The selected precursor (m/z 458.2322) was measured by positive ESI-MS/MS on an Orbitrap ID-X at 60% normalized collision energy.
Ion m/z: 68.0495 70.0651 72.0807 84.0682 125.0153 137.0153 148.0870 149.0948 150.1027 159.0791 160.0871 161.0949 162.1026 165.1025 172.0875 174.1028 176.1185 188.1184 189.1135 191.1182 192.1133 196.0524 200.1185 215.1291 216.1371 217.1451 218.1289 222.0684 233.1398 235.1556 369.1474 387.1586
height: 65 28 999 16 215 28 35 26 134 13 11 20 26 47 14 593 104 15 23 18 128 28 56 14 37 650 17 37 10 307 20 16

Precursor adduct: [M+H]+
Determine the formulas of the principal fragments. 217.1451 C12H17N4+, 174.1028 C10H12N3+, 72.0807 C4H10N+
Fragment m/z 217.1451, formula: C12H17N4+
Formula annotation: C24H32ClN5O2
Chemical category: Diazinanes / Piperazines
Groups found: amide; alcohol; secondary amine; benzene ring; piperazine; pyrimidine; aryl chloride
Enter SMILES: CC(C)NCC(C(=O)N1CCN(c2ncnc3c2C(C)CC3O)CC1)c1ccc(Cl)cc1
So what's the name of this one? Ipatasertib
